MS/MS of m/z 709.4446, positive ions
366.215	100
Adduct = [2M+Na]+
Formula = C20H29N3O2
Fragments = 366.215 C20H29N3NaO2+
Instrument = Bruker timsTOF Pro 2
Collision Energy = stepped 20/40/60 eV
Ccs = 281.7
